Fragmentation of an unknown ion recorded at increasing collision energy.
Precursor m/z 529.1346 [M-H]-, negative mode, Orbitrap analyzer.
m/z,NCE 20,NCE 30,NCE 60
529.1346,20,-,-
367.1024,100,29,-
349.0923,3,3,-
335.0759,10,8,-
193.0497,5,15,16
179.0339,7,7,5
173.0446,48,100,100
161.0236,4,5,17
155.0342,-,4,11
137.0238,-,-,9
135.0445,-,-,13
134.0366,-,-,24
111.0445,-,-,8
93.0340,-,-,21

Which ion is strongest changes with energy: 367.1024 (C17H19O9-) at the low end, 173.0446 (C7H9O5-) at the high end.
{"fragments": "367.1024 C17H19O9-, 335.0759 C16H15O8-, 193.0497 C10H9O4-, 173.0446 C7H9O5-, 161.0236 C9H5O3-, 155.0342 C7H7O4-, 135.0445 C8H7O2-, 134.0366 C8H6O2-", "formula": "C26H26O12", "np_class": "Shikimates and Phenylpropanoids > Phenylpropanoids (C6-C3) > Cinnamic acids and derivatives", "smiles": "COc1cc(C=CC(=O)OC2CC(O)(C(=O)O)CC(O)C2OC(=O)C=Cc2ccc(O)c(O)c2)ccc1O", "name": "4-Caffeoyl-5-feruloylquinic acid"}
